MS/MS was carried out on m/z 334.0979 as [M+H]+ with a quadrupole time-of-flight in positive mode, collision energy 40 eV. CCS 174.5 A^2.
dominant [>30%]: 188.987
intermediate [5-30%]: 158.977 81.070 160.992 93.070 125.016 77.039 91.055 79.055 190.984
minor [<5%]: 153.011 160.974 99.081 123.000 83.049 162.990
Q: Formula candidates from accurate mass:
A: C15H21Cl2NO3 (+2.3 ppm), C12H17F2N5S2 (+3.8 ppm), C13H17ClFN3O4 (+4.4 ppm), C13H18Cl2FN5 (-5.1 ppm); 74 CHNOPSFCl formulas within 10 ppm
Q: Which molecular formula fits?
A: C15H21Cl2NO3
Q: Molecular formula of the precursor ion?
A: C15H22Cl2NO3+
Q: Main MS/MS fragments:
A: 188.987 C8H7Cl2O+; 160.992 C7H7Cl2+; 158.977 C7H5Cl2+; 125.016 C7H6Cl+; 93.070 C7H9+; 91.055 C7H7+; 81.070 C6H9+; 77.039 C6H5+
Q: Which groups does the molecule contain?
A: alcohol, methoxy, secondary amine, benzene ring, aryl chloride
Q: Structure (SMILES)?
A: COc1c(Cl)cc(Cl)cc1CNC1(CCO)CCOCC1
Q: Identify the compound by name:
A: 2-(4-{[(3,5-dichloro-2-methoxyphenyl)methyl]amino}oxan-4-yl)ethan-1-ol
